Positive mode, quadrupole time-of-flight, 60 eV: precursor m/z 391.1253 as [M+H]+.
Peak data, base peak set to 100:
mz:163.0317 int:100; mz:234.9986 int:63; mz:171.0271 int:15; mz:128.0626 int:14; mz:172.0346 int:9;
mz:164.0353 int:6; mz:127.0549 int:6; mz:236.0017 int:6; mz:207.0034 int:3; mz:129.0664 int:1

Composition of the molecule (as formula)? C20H23ClN2O2S. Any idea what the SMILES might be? c1cc(Cl)cc(-c2sc(C(=O)N3CCC(N(C)C(C)=O)CC3)cc2C)c1. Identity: N-{1-[5-(3-chlorophenyl)-4-methylthiophene-2-carbonyl]piperidin-4-yl}-N-methylacetamide.
